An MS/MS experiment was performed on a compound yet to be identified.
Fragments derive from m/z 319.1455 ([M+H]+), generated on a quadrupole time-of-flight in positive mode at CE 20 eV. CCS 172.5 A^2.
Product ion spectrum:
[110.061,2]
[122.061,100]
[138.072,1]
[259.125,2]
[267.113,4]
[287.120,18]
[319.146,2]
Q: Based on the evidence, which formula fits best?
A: C17H19FN2O3
Q: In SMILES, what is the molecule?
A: COC(C)(C(=O)NCc1ccc(C)[nH]c1=O)c1ccccc1F
